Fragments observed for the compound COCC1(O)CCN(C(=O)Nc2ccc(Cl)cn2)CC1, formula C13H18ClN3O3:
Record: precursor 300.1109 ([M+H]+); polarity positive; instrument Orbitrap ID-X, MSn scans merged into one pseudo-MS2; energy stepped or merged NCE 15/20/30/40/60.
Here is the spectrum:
mz,I,assignment
67.054,14,C5H7+
68.049,7,C4H6N+
69.070,4,C5H9+
76.018,18,C5H2N+
79.054,12,C6H7+
80.049,4,C5H6N+
81.057,11,C5H7N+
94.065,6,C6H8N+
96.081,66,C6H10N+
111.995,9,C5H3ClN+
128.107,35,C7H14NO+
130.005,35,
146.117,50,C7H16NO2+
155.001,45,C6H4ClN2O+
282.100,8,C13H17ClN3O2+
300.111,100,C13H19ClN3O3+
